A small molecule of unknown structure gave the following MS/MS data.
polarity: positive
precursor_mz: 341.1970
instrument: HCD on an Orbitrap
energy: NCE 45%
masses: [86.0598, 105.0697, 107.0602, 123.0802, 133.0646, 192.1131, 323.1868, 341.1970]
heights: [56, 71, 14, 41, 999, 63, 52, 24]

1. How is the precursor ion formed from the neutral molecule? [M+H]+
2. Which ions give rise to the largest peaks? 323.1868 C19H23N4O+, 192.1131 C10H14N3O+, 133.0646 C9H9O+, 105.0697 C8H9+, 86.0598 C4H8NO+
3. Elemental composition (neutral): C19H24N4O2
4. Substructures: amide; benzene ring; morpholine; pyrimidine
5. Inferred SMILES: c1c(C)ccc(C)c1C(=O)NCc1nc(C)cc(N2CCOCC2)n1
